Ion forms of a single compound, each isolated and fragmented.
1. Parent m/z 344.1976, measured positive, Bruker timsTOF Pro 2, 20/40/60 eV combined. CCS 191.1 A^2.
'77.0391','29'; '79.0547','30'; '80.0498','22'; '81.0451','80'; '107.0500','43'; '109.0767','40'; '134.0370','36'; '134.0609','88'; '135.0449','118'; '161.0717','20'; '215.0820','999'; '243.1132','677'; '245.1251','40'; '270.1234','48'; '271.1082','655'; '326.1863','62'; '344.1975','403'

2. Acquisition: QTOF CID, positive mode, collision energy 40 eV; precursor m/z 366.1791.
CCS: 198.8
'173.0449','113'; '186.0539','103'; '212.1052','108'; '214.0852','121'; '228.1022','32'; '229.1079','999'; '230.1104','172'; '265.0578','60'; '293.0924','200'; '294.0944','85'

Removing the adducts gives 343.1903 from 344.1976 as [M+H]+; 343.1899 from 366.1791 as [M+Na]+.
formula	C19H25N3O3
fragments	from the [M+H]+ precursor, 271.1082 C15H15N2O3+; 243.1132 C14H15N2O2+; 215.0820 C12H11N2O2+; 135.0449 C8H7O2+; 134.0609 C8H8NO+
smiles	Cc1ccc(OCc2nnc(C3CCC3)o2)c(C(=O)NCC(C)C)c1
